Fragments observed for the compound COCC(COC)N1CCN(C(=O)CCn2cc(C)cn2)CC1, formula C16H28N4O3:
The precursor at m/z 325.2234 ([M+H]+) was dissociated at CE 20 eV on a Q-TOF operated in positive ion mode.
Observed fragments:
83.0610, 4 <C4H7N2+>
137.0718, 100 <C7H9N2O+>
153.1032, 9 <C8H13N2O+>
189.1605, 2 <C9H21N2O2+>
200.1291, 3 <C10H18NO3+>
211.1451, 14 <C11H19N2O2+>
243.1709, 76 <C12H23N2O3+>
293.1980, 3 <C15H25N4O2+>
325.2236, 51 <C16H29N4O3+>
Ion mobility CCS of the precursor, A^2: 176.2
